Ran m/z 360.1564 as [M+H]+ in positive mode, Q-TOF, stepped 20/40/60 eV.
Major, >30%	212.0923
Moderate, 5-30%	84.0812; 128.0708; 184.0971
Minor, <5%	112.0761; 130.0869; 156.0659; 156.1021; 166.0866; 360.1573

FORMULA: C18H21N3O5
NAME: 1-{3-[3-(4-methoxyphenyl)-1,2,4-oxadiazol-5-yl]propanoyl}-3-methylpyrrolidine-3-carboxylic acid
SMILES: c1(-c2noc(CCC(=O)N3CCC(C)(C(=O)O)C3)n2)ccc(OC)cc1
